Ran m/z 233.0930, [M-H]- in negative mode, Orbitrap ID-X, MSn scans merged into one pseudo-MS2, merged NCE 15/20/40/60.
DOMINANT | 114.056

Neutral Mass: 234.1004
Formula: C12H14N2O3
Precursor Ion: C12H13N2O3-
Smiles: O=C(O)C1CCCN1C(=O)Nc1ccccc1
Name: 1-(Phenylcarbamoyl)proline
